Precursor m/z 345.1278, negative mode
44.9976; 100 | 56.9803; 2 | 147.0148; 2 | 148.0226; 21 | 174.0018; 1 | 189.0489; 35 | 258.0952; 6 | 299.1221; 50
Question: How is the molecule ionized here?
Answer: [M+HCOO]-
Question: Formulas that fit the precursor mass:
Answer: C17H20N2OS (-0.1 ppm), C16H22ClFO2 (+1.2 ppm), C9H24N4O3S2 (+2.0 ppm), C11H23Cl2FN4 (+4.1 ppm), C12H15F3N6 (-4.8 ppm); 15 CHNOPSFCl formulas within 5 ppm
Question: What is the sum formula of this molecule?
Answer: C17H20N2OS
Question: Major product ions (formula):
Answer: 299.1221 C17H19N2OS-; 258.0952 C15H16NOS-; 189.0489 C10H9N2S-
Question: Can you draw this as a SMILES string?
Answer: Cc1nc(-c2cccc(NC(=O)C3CCCCC3)c2)cs1
Question: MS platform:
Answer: Orbitrap ID-X, MSn scans merged into one pseudo-MS2
Question: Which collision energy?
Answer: merged NCE 15/20/40/60
